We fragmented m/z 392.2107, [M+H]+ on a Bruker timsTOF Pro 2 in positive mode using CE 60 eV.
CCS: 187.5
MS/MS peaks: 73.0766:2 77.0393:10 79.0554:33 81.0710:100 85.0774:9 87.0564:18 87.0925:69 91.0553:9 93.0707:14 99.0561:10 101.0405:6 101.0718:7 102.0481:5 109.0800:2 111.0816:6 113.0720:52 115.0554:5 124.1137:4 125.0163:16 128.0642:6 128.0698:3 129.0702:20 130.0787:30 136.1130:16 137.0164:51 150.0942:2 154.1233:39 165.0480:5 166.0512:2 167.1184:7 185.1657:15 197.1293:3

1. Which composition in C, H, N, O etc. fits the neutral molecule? C21H30ClN3O2
2. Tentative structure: CN1CCN(C(=O)NCC2(c3ccc(Cl)cc3)CC2)CCC12CCOCC2
